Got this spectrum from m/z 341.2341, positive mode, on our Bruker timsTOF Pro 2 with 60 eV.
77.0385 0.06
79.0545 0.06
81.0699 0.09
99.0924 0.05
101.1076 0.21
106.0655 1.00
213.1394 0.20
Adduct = [M+H]+
Candidate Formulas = C20H28N4O (+1.5 ppm), C14H30F2N4O3 (-5.2 ppm), C15H28F4N4 (+5.3 ppm); 22 CHNOPSFCl formulas within 10 ppm
Formula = C20H28N4O
Groups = amide; tertiary amine; aniline nitrogen; nitrile; benzene ring; piperazine
Smiles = CN1CCN(C(=O)Cc2ccc(NC3CCCC(C#N)C3)cc2)CC1
